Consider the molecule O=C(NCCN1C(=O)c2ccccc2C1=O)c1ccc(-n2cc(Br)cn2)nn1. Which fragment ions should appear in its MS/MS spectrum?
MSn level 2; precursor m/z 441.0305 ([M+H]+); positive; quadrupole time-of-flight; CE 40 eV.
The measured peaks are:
high (>30%): m/z 174.0558 / 250.9569 / 293.9993
mid (5-30%): m/z 130.0305 / 147.0447 / 171.9517 / 222.9620 / 249.9732
low (<5%): m/z 129.0344 / 133.0287 / 173.0710 / 194.9542 / 222.9506
Collision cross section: 198.6
